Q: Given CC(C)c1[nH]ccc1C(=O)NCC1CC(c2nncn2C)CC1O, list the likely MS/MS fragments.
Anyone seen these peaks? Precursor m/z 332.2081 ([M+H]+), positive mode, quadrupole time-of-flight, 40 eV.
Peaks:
80.050; 2% C5H6N+ / 93.058; 3% C6H7N+ / 108.082; 13% C7H10N+ / 121.053; 3% / 136.077; 100% C8H10NO+ / 162.104; 14% C9H12N3+ / 179.130; 7% C9H15N4+ / 180.114; 3% C9H14N3O+ / 197.141; 15% C9H17N4O+ / 223.120; 2% C10H15N4O2+
